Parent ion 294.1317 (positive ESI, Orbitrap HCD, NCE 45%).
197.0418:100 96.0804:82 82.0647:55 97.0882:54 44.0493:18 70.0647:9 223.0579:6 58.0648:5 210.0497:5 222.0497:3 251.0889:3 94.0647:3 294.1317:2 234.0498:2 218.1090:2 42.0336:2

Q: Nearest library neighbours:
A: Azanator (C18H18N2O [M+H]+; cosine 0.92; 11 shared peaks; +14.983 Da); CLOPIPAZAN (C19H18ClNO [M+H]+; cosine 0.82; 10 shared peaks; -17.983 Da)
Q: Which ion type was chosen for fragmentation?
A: [M+H]+
Q: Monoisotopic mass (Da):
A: 293.1238
Q: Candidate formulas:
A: C6H18F3N7OS (-0.5 ppm), C19H19NS (+2.1 ppm), C11H20F5NS (+2.6 ppm); 13 CHNOPSFCl formulas within 5 ppm
Q: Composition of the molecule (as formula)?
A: C19H19NS
Q: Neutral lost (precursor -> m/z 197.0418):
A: C6H11N
Q: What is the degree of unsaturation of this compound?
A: 11
Q: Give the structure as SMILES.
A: CN1CCC(=C2c3ccccc3Sc3ccccc32)CC1
Q: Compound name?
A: pimethixene
